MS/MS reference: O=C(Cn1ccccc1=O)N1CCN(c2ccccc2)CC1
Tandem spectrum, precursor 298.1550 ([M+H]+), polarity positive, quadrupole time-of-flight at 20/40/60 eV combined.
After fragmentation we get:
TALL, > 30 %: 80.050 [C5H6N+] / 108.045 [C6H6NO+] / 136.040 [C7H6NO2+]. MEDIUM, 5–30 %: 78.034 [C5H4N+] / 163.123 [C10H15N2+]. SHORT, ≤ 5 %: 120.081 [C8H10N+].
